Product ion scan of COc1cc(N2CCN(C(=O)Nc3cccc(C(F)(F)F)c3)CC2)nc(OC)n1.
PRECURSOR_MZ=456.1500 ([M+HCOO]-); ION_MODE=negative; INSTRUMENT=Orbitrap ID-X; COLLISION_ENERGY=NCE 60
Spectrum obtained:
mz,intensity
138.066,5
139.038,21
152.046,24
153.054,2
154.061,97
160.037,9
168.077,4
180.077,2
186.016,3
194.093,4
223.119,100
